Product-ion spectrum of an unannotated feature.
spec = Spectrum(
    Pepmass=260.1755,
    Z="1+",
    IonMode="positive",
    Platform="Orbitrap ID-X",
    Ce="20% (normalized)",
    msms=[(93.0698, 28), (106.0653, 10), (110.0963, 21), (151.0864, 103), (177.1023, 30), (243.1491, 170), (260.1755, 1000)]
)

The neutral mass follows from [M+H]+ as 260.1755 - 1.0073 = 259.1682 Da.
The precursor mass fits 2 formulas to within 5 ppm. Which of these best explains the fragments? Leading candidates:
C15H21N3O -0.9 ppm, 100%
C10H21F4N3 +4.1 ppm, 0%
m/z 151.0864 fits C15H21N3O (as C8H11N2O+) and rules out C10H21F4N3.
The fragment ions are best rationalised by C15H21N3O (delta -0.9 ppm, RDBE 7).
Main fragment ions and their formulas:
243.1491 C15H19N2O+, loss of ammonia (H3N)
177.1023 C10H13N2O+, loss of C5H9N
151.0864 C8H11N2O+, loss of C7H11N
All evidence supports C15H21N3O with the connectivity O=C(CCc1ccncc1)NC1CC2CCC(C1)N2.
